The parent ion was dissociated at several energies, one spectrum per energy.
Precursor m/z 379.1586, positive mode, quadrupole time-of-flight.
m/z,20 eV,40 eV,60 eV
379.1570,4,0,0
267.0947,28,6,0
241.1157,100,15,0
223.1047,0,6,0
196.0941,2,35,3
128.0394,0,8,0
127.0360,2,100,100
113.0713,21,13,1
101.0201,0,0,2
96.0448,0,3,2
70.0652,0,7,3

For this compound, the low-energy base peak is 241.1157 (C12H15F2N2O+) and the high-energy base peak is 127.0360 (C7H5F2+).
Question: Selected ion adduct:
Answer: [M+H]+
Question: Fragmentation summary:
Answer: 267.0947 C13H13F2N2O2+; 241.1157 C12H15F2N2O+; 196.0941 C11H12F2N+; 127.0360 C7H5F2+; 113.0713 C5H9N2O+
Question: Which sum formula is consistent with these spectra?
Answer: C18H20F2N4O3
Question: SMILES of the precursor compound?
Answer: Cc1cc(CNC(=O)NC2CCCN(Cc3ccc(F)cc3F)C2=O)no1
